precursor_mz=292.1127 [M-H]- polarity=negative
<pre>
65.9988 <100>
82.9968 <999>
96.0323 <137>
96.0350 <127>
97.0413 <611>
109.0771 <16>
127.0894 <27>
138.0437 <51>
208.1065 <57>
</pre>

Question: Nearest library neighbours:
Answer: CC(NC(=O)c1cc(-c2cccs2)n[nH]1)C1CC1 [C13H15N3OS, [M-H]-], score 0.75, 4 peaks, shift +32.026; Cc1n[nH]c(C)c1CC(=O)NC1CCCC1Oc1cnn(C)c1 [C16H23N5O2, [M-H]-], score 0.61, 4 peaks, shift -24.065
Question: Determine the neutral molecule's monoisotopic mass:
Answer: 293.1198
Question: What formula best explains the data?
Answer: C14H19N3O2S
Question: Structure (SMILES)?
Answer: Cc1cc(NC(=O)CNC(c2cccs2)C(C)C)on1
Question: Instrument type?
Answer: Bruker timsTOF Pro 2
Question: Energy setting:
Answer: 40 eV
Question: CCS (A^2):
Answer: 173.5
